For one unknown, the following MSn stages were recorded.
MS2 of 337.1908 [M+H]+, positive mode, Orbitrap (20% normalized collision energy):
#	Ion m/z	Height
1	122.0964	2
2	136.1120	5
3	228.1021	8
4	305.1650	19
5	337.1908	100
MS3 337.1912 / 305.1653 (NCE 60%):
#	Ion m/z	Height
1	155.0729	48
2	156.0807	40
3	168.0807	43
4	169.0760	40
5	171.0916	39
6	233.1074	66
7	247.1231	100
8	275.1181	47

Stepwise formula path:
C21H25N2O2+, minus CH4O gives C20H21N2O+
Formula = C21H24N2O2
Name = Tabersonine
Smiles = CCC12C=CCN3CCC4(C(=C(C(=O)OC)C1)Nc1ccccc14)C32
